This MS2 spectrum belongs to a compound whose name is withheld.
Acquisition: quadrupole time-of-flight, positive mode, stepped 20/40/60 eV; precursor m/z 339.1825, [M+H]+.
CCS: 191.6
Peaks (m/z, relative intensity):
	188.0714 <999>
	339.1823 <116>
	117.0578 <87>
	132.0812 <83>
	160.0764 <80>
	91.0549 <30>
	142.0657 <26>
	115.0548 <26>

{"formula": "C19H22N4O2", "smiles": "Cc1ccc(NC(=O)c2ccc3c(c2)CCC(=O)N3C)c(N(C)C)n1"}
